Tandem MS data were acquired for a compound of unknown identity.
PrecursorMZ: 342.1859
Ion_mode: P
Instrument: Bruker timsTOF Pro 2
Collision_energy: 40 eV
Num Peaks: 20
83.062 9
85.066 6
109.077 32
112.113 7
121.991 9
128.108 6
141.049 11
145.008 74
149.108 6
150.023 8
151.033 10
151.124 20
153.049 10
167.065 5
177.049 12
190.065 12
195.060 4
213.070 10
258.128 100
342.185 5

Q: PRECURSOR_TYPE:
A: [M+H]+
Q: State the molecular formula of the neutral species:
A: C16H27N3O3S
Q: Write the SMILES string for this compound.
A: CCN(C1CCCOC1)S(=O)(=O)c1cn(C)nc1C1CCCC1
Q: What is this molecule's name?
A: 3-cyclopentyl-N-ethyl-1-methyl-N-(oxan-3-yl)-1H-pyrazole-4-sulfonamide
